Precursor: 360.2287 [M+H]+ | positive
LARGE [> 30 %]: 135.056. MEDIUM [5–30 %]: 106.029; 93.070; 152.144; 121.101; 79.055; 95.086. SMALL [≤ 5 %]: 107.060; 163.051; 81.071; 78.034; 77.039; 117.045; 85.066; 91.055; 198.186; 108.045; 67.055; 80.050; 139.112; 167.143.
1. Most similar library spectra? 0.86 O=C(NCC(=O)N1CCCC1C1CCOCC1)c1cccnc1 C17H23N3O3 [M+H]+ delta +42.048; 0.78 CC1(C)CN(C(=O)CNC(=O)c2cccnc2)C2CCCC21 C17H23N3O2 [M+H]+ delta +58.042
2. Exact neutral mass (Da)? 359.2209
3. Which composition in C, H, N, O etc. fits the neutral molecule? C20H29N3O3
4. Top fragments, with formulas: 135.056 C7H7N2O+, 106.029 C6H4NO+, 93.070 C7H9+
5. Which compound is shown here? N-{3-ethoxyspiro[3.5]nonan-1-yl}-N-methyl-2-[(pyridin-3-yl)formamido]acetamide
6. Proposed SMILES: CCOC1CC(N(C)C(=O)CNC(=O)c2cccnc2)C12CCCCC2
7. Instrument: Bruker timsTOF Pro 2
8. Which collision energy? 40 eV
9. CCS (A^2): 205.7
